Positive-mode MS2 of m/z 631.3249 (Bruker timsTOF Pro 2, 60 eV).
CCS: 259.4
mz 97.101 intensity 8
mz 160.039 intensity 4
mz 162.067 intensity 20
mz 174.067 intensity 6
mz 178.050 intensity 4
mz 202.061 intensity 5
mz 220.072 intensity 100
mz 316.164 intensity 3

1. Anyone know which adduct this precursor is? [2M+H]+
2. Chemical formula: C17H21N3O3
3. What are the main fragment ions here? 220.072 C10H10N3O3+; 162.067 C8H8N3O+; 97.101 C7H13+
4. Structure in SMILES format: CC1CCCC(OCC(=O)Nc2cccc(-c3nnco3)c2)C1
